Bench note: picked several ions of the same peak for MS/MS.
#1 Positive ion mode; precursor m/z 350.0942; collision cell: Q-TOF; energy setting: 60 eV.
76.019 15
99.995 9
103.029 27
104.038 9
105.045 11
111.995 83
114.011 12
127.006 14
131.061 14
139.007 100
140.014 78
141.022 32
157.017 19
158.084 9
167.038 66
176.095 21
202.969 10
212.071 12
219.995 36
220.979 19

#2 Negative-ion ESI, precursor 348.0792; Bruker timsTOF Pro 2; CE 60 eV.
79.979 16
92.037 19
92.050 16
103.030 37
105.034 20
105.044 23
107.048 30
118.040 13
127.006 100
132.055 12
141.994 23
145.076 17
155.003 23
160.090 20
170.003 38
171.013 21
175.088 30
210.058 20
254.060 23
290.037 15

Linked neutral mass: 349.0869 from 350.0942 as [M+H]+; 349.0865 from 348.0792 as [M-H]-
Question: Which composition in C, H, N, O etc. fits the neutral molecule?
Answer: C13H20ClN3O4S
Question: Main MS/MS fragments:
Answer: from the [M+H]+ precursor, 219.995 C6H7ClN3O2S+; 131.061 C8H7N2+; 111.995 C5H3ClN+; 103.029 C6H3N2+; 76.019 C5H2N+
Question: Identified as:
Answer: 5-chloro-6-[(3-hydroxypropyl)amino]-N-[(oxolan-3-yl)methyl]pyridine-3-sulfonamide
Question: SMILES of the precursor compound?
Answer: O=S(=O)(NCC1CCOC1)c1cnc(NCCCO)c(Cl)c1
